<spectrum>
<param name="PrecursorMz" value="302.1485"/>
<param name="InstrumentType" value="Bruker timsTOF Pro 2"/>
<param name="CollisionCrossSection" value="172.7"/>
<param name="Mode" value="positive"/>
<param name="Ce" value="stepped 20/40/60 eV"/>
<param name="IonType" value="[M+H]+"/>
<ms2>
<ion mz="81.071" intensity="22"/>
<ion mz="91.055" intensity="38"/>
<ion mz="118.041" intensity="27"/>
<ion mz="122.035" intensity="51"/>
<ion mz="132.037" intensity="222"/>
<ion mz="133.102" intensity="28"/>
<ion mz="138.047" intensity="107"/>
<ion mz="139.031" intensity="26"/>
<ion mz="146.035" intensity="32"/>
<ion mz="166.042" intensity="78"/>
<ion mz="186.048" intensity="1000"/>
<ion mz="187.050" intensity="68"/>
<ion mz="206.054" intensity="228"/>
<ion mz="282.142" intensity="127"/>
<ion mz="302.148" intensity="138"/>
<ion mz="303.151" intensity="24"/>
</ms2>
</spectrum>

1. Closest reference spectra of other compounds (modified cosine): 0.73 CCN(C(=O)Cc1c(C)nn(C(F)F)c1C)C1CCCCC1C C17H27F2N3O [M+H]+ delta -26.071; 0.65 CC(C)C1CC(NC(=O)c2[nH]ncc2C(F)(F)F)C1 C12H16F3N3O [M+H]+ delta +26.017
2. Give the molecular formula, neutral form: C14H18F3N3O
3. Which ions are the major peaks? 282.142 C14H18F2N3O+; 206.054 C7H7F3N3O+; 186.048 C7H6F2N3O+; 166.042 C7H5FN3O+; 146.035 C7H4N3O+; 132.037 C4H4F2N3+; 122.035 C5H4N3O+
4. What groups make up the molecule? amide, pyrazole, trifluoromethyl
5. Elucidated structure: C1(C2CC2C(=O)Nc2c[nH]nc2C(F)(F)F)CCCCC1
